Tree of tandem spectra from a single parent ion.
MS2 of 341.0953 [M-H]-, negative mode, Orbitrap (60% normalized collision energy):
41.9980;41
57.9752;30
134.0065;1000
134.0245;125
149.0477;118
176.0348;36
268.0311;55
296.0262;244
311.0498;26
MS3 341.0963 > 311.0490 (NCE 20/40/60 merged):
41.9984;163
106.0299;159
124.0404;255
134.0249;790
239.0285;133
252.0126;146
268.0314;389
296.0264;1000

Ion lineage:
C18H17N2O3S- -(C2H6)-> C16H11N2O3S-
Q: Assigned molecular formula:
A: C18H18N2O3S
Q: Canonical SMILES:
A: c1cc2ncsc2cc1C(=O)NC(C)c1ccc(OC)c(OC)c1
Q: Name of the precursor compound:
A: N-[1-(3,4-dimethoxyphenyl)ethyl]-1,3-benzothiazole-6-carboxamide
